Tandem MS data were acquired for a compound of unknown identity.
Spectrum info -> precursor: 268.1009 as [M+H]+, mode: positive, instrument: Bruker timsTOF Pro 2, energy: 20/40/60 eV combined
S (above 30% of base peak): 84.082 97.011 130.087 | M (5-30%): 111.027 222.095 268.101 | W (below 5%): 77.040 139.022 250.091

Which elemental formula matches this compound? C13H17NO3S
What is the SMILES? O=C(O)C1CCCCN1C(=O)CCc1ccsc1
